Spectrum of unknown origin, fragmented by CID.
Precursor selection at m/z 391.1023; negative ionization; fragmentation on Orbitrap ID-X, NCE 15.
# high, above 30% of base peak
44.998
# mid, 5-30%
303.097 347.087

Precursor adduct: [M+HCOO]-. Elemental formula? C17H13F3N4O. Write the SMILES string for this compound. O=C(NCc1ccc(F)cc1F)c1cn(Cc2ccc(F)cc2)nn1.
